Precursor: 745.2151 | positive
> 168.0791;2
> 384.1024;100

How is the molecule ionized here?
[2M+Na]+
Deduce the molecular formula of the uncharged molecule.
C19H17F2NO4
Q: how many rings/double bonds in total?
11
Any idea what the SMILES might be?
O=C(O)C1CCC(c2ccccc2)N1C(=O)c1ccc(OC(F)F)cc1
Which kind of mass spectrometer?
Bruker timsTOF Pro 2
CE:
20/40/60 eV combined
Collision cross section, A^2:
265.9
